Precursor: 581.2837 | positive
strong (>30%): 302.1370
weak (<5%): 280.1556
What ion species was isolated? [2M+Na]+
Computed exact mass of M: 279.1471
Anyone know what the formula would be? C15H21NO4
Major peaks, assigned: 302.1370 C15H21NNaO4+
Which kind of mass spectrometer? Bruker timsTOF Pro 2
CE: 20/40/60 eV combined
Collision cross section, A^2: 233.1
